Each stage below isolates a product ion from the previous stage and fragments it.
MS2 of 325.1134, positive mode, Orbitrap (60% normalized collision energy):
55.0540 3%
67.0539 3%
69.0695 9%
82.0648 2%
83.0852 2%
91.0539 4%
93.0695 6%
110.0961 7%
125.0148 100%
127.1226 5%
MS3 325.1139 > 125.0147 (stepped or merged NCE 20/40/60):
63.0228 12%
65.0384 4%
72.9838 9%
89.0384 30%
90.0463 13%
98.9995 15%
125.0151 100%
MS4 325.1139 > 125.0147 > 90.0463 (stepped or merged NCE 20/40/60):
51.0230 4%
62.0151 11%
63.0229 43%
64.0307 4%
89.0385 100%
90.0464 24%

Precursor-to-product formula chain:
C16H22ClN2OS+ -(C9H16N2OS)-> C7H6Cl+ -(Cl)-> C7H6+
Q: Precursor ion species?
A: [M+H]+
Q: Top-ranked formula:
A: C16H21ClN2OS
Q: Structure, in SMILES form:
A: O=C(CSCc1ccccc1Cl)NN=C1CCCCCC1
